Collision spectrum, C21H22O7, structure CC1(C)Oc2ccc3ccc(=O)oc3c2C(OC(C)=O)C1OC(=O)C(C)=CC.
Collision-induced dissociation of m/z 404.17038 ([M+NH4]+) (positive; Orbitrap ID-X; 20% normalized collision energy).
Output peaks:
327.12241	100	C19H19O5+
83.04859	79	C5H7O+
227.06995	15	C14H11O3+
55.05383	7	C4H7+
283.13226	4	C18H19O3+
